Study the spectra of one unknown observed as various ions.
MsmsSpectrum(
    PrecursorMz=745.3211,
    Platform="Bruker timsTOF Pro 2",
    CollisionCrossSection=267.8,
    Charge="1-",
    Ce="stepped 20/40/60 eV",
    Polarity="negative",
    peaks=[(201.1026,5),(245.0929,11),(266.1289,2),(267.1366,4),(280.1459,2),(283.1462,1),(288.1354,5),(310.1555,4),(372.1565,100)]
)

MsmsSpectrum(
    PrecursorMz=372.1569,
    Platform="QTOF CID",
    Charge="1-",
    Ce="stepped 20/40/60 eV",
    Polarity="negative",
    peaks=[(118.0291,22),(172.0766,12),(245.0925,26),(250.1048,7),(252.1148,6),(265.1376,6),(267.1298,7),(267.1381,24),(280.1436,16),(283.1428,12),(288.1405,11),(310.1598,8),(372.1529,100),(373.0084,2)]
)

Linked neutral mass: 373.1642 from 745.3211 as [2M-H]-; 373.1642 from 372.1569 as [M-H]-
formula: C19H23N3O5
fragments: from the [M-H]- precursor, 310.1598 C18H20N3O2-; 288.1405 C15H18N3O3-; 252.1148 C15H14N3O-
smiles: OC(=O)CC1CN(C(=O)c2ccccc2-c2nc(C(C)(C)C)no2)CCO1
